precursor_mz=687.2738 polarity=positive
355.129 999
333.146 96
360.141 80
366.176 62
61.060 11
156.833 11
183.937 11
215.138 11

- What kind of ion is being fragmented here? [2M+Na]+
- Uncharged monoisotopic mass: 332.1419
- Give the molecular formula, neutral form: C15H20N6OS
- MS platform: Bruker timsTOF Pro 2
- Energy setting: 60 eV
- CCS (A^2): 256.7
